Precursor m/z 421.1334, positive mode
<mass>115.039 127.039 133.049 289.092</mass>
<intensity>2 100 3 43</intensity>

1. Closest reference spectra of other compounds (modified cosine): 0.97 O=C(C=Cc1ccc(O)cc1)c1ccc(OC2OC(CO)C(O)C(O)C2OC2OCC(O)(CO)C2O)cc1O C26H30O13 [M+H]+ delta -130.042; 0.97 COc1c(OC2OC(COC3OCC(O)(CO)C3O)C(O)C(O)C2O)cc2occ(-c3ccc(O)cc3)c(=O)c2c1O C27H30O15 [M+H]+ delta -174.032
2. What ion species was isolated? [M+H]+
3. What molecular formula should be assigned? C17H24O12
4. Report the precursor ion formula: C17H25O12+
5. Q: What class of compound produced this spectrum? Organooxygen compounds / Carbohydrates and carbohydrate conjugates
6. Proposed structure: C1(O)C(OCC2OC(Oc3c(C)occc3=O)C(O)C(O)C2O)OCC1(O)CO
7. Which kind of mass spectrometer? Orbitrap ID-X
8. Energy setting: NCE 15
